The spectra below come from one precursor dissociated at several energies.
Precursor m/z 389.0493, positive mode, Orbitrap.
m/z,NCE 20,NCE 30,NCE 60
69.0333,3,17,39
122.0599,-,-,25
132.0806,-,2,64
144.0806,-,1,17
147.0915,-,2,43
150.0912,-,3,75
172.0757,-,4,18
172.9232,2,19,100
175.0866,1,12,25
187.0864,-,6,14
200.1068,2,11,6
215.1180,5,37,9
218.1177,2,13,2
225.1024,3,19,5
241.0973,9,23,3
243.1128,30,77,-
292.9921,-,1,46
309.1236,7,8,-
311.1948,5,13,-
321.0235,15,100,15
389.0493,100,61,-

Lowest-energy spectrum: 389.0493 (C18H18BrN2O3+) on top. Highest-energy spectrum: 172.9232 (C5H2BrO2+) on top.
Adduct: [M+H]+
Fragmentation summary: 321.0235 C14H14BrN2O2+; 292.9921 C12H10BrN2O2+; 243.1128 C14H15N2O2+; 241.0973 C14H13N2O2+; 225.1024 C14H13N2O+; 215.1180 C13H15N2O+; 200.1068 C13H14NO+; 187.0864 C11H11N2O+
Formula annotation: C18H17BrN2O3
Give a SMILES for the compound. O=C(Nc1ccc2c(c1)N(C(=O)C1CC1)CCC2)c1ccc(Br)o1
